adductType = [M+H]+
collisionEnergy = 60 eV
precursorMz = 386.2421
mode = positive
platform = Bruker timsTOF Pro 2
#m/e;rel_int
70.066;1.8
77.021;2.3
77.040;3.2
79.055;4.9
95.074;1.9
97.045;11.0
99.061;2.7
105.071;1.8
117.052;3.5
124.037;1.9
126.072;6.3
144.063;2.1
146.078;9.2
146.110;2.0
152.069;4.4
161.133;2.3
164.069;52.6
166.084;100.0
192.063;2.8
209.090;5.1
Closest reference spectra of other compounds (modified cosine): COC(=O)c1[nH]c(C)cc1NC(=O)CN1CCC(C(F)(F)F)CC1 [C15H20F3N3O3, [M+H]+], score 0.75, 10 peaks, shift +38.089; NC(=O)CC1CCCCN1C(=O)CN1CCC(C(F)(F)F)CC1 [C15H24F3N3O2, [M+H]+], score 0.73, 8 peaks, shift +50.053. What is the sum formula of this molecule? C20H30F3N3O. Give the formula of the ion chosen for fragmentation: C20H31F3N3O+. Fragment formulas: 209.090 C8H12F3N2O+; 166.084 C7H11F3N+; 164.069 C7H9F3N+; 152.069 C6H9F3N+; 146.078 C7H10F2N+; 126.072 C7H9FN+; 117.052 C6H7F2+. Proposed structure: CC(C)(C)c1cccc(CCNC(=O)N2CCC(C(F)(F)F)C(CN)C2)c1.
